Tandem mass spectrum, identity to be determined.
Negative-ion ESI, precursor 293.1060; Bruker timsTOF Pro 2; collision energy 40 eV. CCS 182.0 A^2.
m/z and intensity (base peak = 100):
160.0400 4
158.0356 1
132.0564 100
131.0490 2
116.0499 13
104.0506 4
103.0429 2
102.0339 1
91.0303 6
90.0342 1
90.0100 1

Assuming [M-H]-, what neutral mass results? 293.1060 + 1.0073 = 294.1133 Da.
Mass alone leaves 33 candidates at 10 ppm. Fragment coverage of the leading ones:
C14H19N2O3P -0.2 ppm, 100%
C9H14N10S +3.1 ppm, 100%
C16H14N4O2 +5.4 ppm, 100%
C11H15ClN8 +8.4 ppm, 100%
Fragments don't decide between C16H14N4O2 and C9H14N10S here. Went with C16H14N4O2 (+5.4 ppm, RDBE 12).
Annotated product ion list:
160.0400 C9H6NO2-, loss of C7H7N3
132.0564 C7H6N3-, loss of C9H7NO2
116.0499 C8H6N-, loss of C8H7N3O2
104.0506 C7H6N-, loss of C9H7N3O2
Structure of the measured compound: N-(1H-indazol-4-yl)-2-(phenylformamido)acetamide, C16H14N4O2, c1ccccc1C(=O)NCC(=O)Nc1cccc2[nH]ncc12.
